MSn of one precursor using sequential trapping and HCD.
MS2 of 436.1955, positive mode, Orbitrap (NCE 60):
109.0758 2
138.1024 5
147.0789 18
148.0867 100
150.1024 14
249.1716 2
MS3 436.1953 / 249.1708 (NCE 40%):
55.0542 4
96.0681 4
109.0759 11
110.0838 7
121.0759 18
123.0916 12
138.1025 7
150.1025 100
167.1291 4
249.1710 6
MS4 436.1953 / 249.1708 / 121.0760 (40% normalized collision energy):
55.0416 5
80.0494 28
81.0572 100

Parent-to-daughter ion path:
C21H25F3N5O2+, minus C8H4F3NO gives C13H21N4O+, minus C6H12N2O gives C7H9N2+
{"adduct": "[M+H]+", "formula": "C21H24F3N5O2", "smiles": "Cn1c(CNC(=O)C2CCC2)nc2c1CN(C(=O)Nc1ccc(C(F)(F)F)cc1)CC2"}
